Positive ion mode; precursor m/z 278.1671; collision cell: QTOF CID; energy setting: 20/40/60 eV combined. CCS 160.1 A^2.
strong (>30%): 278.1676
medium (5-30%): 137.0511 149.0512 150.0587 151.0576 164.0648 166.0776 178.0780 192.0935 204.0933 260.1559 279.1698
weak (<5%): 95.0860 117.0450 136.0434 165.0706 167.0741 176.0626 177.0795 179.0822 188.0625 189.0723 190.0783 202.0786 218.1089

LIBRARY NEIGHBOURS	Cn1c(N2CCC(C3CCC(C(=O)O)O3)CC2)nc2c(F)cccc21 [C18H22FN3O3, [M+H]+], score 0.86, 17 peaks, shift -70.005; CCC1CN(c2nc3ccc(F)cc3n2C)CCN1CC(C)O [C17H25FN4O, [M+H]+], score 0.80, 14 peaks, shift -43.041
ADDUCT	[M+H]+
NEUTRAL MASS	277.1590
CANDIDATE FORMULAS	C15H20FN3O (+2.8 ppm), C15H23N3S (-5.2 ppm), C8H17F2N9 (+8.4 ppm); 11 CHNOPSFCl formulas within 10 ppm
FORMULA	C15H20FN3O
FRAGMENTS	260.1559 C15H19FN3+, 178.0780 C9H9FN3+, 166.0776 C8H9FN3+
GROUPS	alcohol, benzene ring, imidazole, aryl fluoride
SMILES	c12cccc(F)c1nc(N1CCCCC(CO)C1)n2C
